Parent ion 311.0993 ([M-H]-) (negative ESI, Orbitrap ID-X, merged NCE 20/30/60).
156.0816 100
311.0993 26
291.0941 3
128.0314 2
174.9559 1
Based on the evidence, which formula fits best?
C18H14F2N2O
Any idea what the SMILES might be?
O=C(Nc1cc(F)ccc1F)C(c1ccccc1)n1cccc1
